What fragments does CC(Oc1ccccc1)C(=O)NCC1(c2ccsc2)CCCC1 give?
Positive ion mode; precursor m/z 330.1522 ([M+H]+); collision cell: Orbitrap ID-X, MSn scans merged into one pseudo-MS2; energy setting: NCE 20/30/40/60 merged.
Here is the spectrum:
<peaks>
44.9794 17
51.0229 52
53.0386 17 <C4H5+>
77.0385 31 <C6H5+>
81.0696 14 <C6H9+>
93.0696 20 <C7H9+>
95.0490 46 <C6H7O+>
97.0104 100 <C5H5S+>
98.0961 13 <C6H12N+>
108.0441 15
121.0646 93 <C8H9O+>
150.0912 14 <C9H12NO+>
165.0732 34 <C10H13S+>
166.0863 30 <C9H12NO2+>
330.1531 53 <C19H24NO2S+>
</peaks>
